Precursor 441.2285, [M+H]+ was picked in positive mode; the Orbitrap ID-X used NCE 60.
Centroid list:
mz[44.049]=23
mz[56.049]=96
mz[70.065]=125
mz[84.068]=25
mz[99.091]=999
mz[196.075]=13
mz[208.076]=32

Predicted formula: C27H28N4O2. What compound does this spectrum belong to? 4-[(5-phenyl-1,3-benzoxazol-2-yl)methyl]-N-(2-phenylethyl)piperazine-1-carboxamide. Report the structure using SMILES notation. O=C(NCCc1ccccc1)N1CCN(Cc2nc3cc(-c4ccccc4)ccc3o2)CC1.
